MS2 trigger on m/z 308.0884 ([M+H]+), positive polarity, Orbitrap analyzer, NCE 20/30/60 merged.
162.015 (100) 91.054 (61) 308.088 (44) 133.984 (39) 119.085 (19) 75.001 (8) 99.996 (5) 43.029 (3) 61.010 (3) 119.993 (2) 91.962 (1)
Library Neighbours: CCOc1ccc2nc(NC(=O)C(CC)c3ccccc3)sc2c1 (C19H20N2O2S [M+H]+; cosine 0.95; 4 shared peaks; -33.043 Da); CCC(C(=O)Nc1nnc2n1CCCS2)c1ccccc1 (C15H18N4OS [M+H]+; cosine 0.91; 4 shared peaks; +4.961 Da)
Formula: C14H17N3OS2
Groups: amide; thioether; benzene ring
Name: N-[5-(ethylsulfanyl)-1,3,4-thiadiazol-2-yl]-2-phenylbutanamide
Smiles: CCSc1nnc(NC(=O)C(CC)c2ccccc2)s1
